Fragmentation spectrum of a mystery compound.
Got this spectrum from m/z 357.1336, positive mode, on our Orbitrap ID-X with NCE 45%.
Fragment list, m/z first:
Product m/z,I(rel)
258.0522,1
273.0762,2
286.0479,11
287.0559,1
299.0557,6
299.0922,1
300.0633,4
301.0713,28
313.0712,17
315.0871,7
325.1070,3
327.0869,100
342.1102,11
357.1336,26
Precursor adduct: [M+H]+
Provide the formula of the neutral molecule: C20H20O6
Predicted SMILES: COC1=C(O)c2c(O)c3c(c4c(C)cc(O)c(c24)C1=O)OC(C)C3(C)C
Structure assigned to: (+/-)-Deoxyherqueinone
